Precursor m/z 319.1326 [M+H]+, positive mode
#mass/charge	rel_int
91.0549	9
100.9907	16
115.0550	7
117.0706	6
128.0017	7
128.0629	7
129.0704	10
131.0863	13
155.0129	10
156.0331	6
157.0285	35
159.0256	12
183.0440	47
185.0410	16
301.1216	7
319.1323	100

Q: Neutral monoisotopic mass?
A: 318.1247
Q: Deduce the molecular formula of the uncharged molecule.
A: C16H19ClN4O
Q: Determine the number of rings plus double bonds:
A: 9
Q: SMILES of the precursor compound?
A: c1cccc(CO)c1C1CCN(c2ncnc(N)c2Cl)CC1
Q: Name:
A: {2-[1-(6-amino-5-chloropyrimidin-4-yl)piperidin-4-yl]phenyl}methanol
Q: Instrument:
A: Bruker timsTOF Pro 2
Q: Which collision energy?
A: 20/40/60 eV combined
Q: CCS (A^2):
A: 179.5
